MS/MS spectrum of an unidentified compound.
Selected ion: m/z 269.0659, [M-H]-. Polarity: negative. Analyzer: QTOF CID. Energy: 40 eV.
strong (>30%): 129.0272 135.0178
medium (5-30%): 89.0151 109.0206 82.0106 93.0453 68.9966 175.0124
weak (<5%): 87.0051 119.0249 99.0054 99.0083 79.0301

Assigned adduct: [M-H]-. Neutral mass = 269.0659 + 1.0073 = 270.0732 Da.
Exam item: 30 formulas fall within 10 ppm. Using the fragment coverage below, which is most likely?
C11H9F3N4O +1.2 ppm, 100%
C8H10F4N4O2 -3.0 ppm, 94%
C9H14F3N2O2P -4.9 ppm, 93%
C11H9F3N4O explains the most fragment signal, so it is taken as the formula (+1.2 ppm, 8 rings plus double bonds).
Diagnostic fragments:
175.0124 C6H2F3N2O-, loss of C5H6N2
135.0178 C4H2F3N2-, loss of C7H6N2O
129.0272 C5H3F2N2-, loss of C6H5FN2O
109.0206 C5H2FN2-, loss of C6H6F2N2O
93.0453 C5H5N2-, loss of C6H3F3N2O
89.0151 C5HN2-, loss of C6H7F3N2O
68.9966 CF3-, loss of C10H8N4O
Cleavage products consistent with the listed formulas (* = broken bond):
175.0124 *C(=O)Cn1ccc(C(F)(F)F)n1
135.0178 *n1ccc(C(F)(F)F)n1
93.0453 *Nc1cccnc1
68.9966 *C(F)(F)F
Matched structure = N-(pyridin-3-yl)-2-[3-(trifluoromethyl)-1H-pyrazol-1-yl]acetamide, C11H9F3N4O, O=C(Cn1ccc(C(F)(F)F)n1)Nc1cccnc1
